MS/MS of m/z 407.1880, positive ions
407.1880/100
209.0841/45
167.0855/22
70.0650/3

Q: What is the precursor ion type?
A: [M+H]+
Q: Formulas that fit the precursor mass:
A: C23H23FN4O2 (+0.5 ppm), C25H27ClN2O (-1.2 ppm), C22H30O5S (-1.7 ppm), C16H20F2N10O (+4.3 ppm), C18H31F5S2 (+4.9 ppm); 67 CHNOPSFCl formulas within 5 ppm
Q: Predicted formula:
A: C25H27ClN2O
Q: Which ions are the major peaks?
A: 209.0841 C11H14ClN2+, 167.0855 C13H11+
Q: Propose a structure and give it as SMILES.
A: OC(CN1CCN(c2cccc(Cl)c2)CC1)C(c1ccccc1)c1ccccc1
Q: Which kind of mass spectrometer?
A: Orbitrap ID-X
Q: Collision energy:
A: 20% (normalized)
